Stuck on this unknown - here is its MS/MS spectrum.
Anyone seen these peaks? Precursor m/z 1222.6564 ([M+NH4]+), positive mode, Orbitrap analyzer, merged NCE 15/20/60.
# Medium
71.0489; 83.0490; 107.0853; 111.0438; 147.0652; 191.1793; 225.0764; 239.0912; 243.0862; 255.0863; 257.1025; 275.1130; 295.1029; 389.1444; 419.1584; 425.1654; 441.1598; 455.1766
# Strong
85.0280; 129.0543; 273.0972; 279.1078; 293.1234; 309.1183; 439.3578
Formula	C59H96O25
Smiles	CC1OC(OC2C(CO)OC(OC(=O)C34CCC(C)(C)CC3C3=CCC5C6(C)CCC(OC7OCC(O)C(O)C7OC7OC(CO)C(O)C(O)C7OC7OC(C)C(O)C(O)C7O)C(C)(C)C6CCC5(C)C3(C)CC4)C(O)C2O)C(O)C(O)C1O
